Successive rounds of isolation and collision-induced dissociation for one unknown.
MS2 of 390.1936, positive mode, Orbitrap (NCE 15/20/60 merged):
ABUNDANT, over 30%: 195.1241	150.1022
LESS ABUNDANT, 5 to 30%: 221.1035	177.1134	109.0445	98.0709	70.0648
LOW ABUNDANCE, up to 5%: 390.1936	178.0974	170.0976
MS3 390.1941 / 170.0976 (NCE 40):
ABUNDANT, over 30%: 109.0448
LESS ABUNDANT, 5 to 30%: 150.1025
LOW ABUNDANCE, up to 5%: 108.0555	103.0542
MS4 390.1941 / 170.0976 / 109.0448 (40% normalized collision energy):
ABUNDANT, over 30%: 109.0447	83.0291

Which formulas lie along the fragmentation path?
C19H25FN5O3+, minus C10H12N4O2 gives C9H13FNO+, minus C2H7NO gives C7H6F+
Q: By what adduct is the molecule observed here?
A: [M+H]+
Q: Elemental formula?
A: C19H24FN5O3
Q: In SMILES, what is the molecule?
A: Cn1ccc(N2CCCC(NC(=O)NC(CO)Cc3ccc(F)cc3)C2=O)n1
